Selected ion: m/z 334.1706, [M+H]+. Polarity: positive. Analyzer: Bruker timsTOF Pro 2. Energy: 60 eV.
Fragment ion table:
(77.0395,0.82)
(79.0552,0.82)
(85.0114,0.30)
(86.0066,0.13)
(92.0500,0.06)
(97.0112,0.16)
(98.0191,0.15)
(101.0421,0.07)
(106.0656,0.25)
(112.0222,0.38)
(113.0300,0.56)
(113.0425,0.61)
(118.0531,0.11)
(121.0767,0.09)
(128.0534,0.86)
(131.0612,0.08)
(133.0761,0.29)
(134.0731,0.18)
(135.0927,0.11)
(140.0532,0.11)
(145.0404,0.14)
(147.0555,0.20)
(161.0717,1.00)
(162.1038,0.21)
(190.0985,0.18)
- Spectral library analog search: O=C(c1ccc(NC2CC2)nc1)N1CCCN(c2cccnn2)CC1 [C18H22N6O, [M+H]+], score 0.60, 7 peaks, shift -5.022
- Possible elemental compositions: C15H28ClN3OS (-2.5 ppm), C16H23N5OS (+3.0 ppm), C12H23N5O6 (-4.5 ppm), C17H24N3O2P (+8.1 ppm); 33 CHNOPSFCl formulas within 10 ppm
- Proposed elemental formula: C16H23N5OS
- Top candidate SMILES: s1c(C(C)C)cnc1CNCC1CCn2ncc(C(N)=O)c2C1
- So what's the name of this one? 5-[({[5-(propan-2-yl)-1,3-thiazol-2-yl]methyl}amino)methyl]-4H,5H,6H,7H-pyrazolo[1,5-a]pyridine-3-carboxamide
